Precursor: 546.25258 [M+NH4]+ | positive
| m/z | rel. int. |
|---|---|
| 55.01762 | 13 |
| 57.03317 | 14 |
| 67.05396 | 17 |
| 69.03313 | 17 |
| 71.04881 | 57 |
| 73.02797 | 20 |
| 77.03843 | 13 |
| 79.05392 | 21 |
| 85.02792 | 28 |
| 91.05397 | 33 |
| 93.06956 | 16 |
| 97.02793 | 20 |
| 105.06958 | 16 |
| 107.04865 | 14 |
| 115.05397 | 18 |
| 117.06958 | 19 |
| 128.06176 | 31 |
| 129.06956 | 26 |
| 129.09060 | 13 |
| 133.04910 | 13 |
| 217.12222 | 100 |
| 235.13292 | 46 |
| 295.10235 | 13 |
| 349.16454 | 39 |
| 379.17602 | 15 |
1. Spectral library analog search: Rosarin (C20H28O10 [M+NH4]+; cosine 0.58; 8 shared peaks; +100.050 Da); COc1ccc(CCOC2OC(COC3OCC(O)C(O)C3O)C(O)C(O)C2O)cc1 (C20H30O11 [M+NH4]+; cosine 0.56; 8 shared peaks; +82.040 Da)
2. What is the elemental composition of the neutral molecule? C25H36O12
3. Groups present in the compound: alcohol; glycoside; alkyne
4. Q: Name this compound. Coreoside b
5. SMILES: OCC=CC#CC#CC=CCCC(CCO)OC1OC(CO)C(O)C(O)C1OC1OCC(O)C(O)C1O
6. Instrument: Orbitrap ID-X, MSn scans merged into one pseudo-MS2
7. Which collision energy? stepped or merged NCE 15/20/40/60
